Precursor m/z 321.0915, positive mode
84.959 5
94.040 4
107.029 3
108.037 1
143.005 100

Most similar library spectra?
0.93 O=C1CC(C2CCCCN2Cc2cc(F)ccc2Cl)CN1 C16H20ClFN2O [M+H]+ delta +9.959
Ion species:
[M+H]+
Neutral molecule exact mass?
320.0840
Possible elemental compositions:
C15H14ClFN4O (+0.6 ppm), C10H11F3N6O3 (-0.8 ppm), C14H21ClO4S (-2.1 ppm), C7H12F4N6O4 (-4.3 ppm); 40 CHNOPSFCl formulas within 5 ppm
Based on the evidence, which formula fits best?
C15H14ClFN4O
Peak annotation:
143.005 C7H5ClF+
What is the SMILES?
CC(C)n1ncc2c(=O)n(Cc3cccc(Cl)c3F)cnc21
Instrument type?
Orbitrap ID-X
Which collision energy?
NCE 60%
